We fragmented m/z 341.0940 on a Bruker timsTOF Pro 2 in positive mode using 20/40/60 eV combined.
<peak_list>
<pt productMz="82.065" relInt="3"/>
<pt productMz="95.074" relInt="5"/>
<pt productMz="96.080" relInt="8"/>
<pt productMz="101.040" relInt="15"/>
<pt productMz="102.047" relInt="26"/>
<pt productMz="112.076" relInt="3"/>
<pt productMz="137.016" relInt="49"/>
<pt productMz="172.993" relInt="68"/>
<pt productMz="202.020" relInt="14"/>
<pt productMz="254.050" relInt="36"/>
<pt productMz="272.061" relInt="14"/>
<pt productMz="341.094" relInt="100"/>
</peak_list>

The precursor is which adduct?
[M+H]+
What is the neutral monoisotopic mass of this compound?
340.0858
Annotated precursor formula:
C15H19Cl2N4O+
Main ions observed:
254.050 C13H14Cl2N+, 172.993 C8H7Cl2+, 137.016 C8H6Cl+, 102.047 C8H6+, 101.040 C8H5+
Give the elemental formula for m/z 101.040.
C8H5+
Anyone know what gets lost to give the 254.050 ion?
C2H5N3O
Best-fit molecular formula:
C15H18Cl2N4O
Equivalents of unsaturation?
8
Q: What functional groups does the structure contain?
alcohol, tertiary amine, benzene ring, pyrrolidine, aryl chloride
Proposed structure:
OC1(Cn2ccnn2)CCN(CCc2cc(Cl)cc(Cl)c2)C1
